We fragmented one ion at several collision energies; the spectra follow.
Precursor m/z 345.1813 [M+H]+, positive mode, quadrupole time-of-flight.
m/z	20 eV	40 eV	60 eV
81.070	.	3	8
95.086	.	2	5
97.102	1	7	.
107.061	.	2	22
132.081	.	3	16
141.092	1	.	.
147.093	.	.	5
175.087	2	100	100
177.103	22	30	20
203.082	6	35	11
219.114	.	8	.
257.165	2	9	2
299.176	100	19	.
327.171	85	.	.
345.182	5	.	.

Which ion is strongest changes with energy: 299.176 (C18H23N2O2+) at the low end, 175.087 (C10H11N2O+) at the high end.
Peak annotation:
327.171 C19H23N2O3+, 299.176 C18H23N2O2+, 203.082 C11H11N2O2+, 177.103 C10H13N2O+, 175.087 C10H11N2O+, 132.081 C9H10N+, 107.061 C6H7N2+
Elemental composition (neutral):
C19H24N2O4
Proposed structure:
O=C(CC1(C(=O)O)CCCCC1)Nc1ccc(N2CCCC2=O)cc1
